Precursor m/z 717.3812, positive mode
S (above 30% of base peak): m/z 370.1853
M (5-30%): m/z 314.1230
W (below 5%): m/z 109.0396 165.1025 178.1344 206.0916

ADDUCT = [2M+Na]+
FORMULA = C17H25N5O3
FRAGMENTS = 370.1853 C17H25N5NaO3+, 314.1230 C13H17N5NaO3+
GROUPS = amide, methoxy, pyrrolidine, pyrazole
SMILES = COC1CC(c2nc(C)no2)N(C(=O)c2cc(C)n(C(C)(C)C)n2)C1
INSTRUMENT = Bruker timsTOF Pro 2
COLLISION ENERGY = 60 eV
CCS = 268.3
